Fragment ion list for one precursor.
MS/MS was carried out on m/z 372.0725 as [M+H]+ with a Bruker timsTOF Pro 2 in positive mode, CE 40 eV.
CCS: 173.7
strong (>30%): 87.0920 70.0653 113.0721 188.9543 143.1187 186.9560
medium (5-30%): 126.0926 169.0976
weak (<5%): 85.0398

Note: [M+H]+ assumed; M = 372.0725 - 1.0073 = 371.0652 Da.
Elemental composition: C15H19BrFN3O2, +2.0 ppm, RDBE 7.
Fragment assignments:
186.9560 C7H5BrF+, loss of C8H15N3O2
169.0976 C8H13N2O2+, loss of C7H7BrFN
143.1187 C7H15N2O+, loss of C8H5BrFNO
126.0926 C7H12NO+, loss of C8H8BrFN2O
113.0721 C5H9N2O+, loss of C10H11BrFNO
87.0920 C4H11N2+, loss of C11H9BrFNO2
85.0398 C3H5N2O+, loss of C12H15BrFNO
70.0653 C4H8N+, loss of C11H12BrFN2O2; pyrrolinium (proline/pyrrolidine immonium)
Each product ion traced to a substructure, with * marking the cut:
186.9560 *Cc1ccc(Br)c(F)c1
169.0976 *C(=O)NC1CCN(C(=O)CC)C1
143.1187 *NC1CCN(C(=O)CC)C1
126.0926 *C1CCN(C(=O)CC)C1
Match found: C15H19BrFN3O2 / CCC(=O)N1CCC(NC(=O)NCc2ccc(Br)c(F)c2)C1
